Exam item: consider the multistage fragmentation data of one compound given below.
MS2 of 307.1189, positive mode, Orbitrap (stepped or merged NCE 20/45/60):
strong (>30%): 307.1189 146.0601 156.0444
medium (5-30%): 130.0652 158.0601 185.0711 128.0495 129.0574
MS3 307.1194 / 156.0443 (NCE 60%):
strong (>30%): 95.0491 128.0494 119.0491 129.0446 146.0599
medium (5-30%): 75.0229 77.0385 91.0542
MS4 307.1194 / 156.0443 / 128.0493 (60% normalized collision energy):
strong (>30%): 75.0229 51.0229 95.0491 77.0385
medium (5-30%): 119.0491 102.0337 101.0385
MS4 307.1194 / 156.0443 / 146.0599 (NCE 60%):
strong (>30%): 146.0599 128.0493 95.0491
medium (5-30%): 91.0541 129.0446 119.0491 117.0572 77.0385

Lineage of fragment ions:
C17H15N4O2+, minus C7H9N3O gives C10H6NO+, minus CO gives C9H6N+
Adduct: [M+H]+
Formula: C17H14N4O2
Smiles: O=C(c1cncc2ccccc12)N1CCc2c(nc[nH]c2=O)C1
